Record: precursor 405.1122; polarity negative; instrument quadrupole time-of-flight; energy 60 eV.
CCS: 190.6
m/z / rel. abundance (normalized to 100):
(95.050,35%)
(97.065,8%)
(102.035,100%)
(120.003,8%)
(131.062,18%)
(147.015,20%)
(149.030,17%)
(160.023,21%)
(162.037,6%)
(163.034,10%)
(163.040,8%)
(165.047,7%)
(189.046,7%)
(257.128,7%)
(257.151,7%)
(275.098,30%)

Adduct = [M+HCOO]-
Neutral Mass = 360.1144
Formula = C18H20N2O4S
Rdbe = 10
Smiles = O=C(O)c1csc(-c2cccc(CNC(=O)C3(O)CCCCC3)c2)n1
